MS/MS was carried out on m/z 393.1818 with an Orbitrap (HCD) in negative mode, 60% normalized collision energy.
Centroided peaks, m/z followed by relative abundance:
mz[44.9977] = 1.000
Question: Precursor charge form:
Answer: [M+HCOO]-
Question: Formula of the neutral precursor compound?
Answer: C22H24N2O2
Question: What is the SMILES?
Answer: CCn1cc(C(=O)NCC2(C(O)c3ccccc3)CC2)c2ccccc21
